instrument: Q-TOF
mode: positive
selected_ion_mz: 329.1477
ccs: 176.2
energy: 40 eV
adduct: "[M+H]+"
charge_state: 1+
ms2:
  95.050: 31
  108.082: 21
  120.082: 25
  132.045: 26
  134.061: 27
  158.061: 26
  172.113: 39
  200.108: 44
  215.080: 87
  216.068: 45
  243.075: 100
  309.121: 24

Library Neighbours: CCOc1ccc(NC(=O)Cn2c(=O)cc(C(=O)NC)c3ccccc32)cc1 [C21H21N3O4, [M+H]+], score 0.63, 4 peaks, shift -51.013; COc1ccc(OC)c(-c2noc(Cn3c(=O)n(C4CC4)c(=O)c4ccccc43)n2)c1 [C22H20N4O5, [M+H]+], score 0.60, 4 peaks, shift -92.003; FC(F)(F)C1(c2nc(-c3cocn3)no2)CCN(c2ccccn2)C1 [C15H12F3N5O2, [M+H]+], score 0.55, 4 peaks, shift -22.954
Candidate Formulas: C16H19F3N2O2 (+1.7 ppm), C11H20ClF3N6 (+4.3 ppm), C13H26ClFN2O2S (+5.1 ppm), C9H16F4N8O (+6.4 ppm), C15H25N2O2PS (+9.1 ppm); 50 CHNOPSFCl formulas within 10 ppm
Formula: C16H19F3N2O2
Smiles: O=C(Nc1cccc2c1CN(CC(F)(F)F)C2)C1(O)CCCC1
Name: 1-hydroxy-N-[2-(2,2,2-trifluoroethyl)-2,3-dihydro-1H-isoindol-4-yl]cyclopentane-1-carboxamide
